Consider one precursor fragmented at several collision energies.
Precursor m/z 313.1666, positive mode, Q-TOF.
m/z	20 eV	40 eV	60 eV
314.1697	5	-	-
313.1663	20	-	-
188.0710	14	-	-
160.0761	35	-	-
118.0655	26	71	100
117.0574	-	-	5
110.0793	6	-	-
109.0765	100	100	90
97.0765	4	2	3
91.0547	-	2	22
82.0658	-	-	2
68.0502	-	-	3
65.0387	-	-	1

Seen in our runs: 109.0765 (C6H9N2+) tops the low-energy scan, 118.0655 (C8H8N+) tops the high-energy scan.
Adduct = [M+H]+
Formula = C17H20N4O2
Smiles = CC(=O)N1c2ccccc2CC1C(=O)NCc1cc(C)nn1C
Name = (2S)-1-acetyl-N-[(1,3-dimethyl-1H-pyrazol-5-yl)methyl]-2,3-dihydro-1H-indole-2-carboxamide
